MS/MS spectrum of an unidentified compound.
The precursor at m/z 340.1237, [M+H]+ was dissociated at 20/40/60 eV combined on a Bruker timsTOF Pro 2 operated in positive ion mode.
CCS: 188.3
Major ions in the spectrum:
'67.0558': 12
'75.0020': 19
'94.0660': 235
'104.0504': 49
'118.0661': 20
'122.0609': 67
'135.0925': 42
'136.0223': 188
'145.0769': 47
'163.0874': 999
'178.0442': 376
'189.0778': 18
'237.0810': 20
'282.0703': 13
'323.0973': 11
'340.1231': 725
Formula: C17H17N5OS
Smiles: Cc1ncc(C(=O)Nc2nc(-c3ccccc3)ns2)c(C(C)C)n1
